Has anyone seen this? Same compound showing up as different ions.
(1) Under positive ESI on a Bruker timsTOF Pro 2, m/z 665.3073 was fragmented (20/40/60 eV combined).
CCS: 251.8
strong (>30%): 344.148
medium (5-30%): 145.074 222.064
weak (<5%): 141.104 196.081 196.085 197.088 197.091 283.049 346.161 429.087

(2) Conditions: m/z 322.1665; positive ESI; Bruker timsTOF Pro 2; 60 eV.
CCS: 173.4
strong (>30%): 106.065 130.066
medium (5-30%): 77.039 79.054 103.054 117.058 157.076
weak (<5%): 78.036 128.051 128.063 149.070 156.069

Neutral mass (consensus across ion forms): 321.1590 from 665.3073 as [2M+Na]+, 321.1592 from 322.1665 as [M+H]+
Formula: C18H19N5O
Fragments: from the [M+H]+ precursor, 157.076 C10H9N2+; 117.058 C8H7N+; 106.065 C7H8N+; 79.054 C6H7+; 77.039 C6H5+
Smiles: Cc1cccnc1CNC(=O)NCc1ccccc1-n1cccn1
